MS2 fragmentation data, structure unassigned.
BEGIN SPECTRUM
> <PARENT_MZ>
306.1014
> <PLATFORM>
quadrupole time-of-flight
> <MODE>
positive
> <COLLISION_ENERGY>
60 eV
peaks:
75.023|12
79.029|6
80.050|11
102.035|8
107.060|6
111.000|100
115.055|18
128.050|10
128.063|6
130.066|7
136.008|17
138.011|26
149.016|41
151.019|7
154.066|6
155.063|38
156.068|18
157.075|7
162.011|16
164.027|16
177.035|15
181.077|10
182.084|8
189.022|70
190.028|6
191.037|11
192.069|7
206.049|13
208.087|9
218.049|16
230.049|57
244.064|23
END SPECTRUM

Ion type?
[M+H]+
Suggest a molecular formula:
C15H16ClN3O2
Enter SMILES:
OC1CC(O)CN(c2ccc(-c3ccccc3Cl)nn2)C1
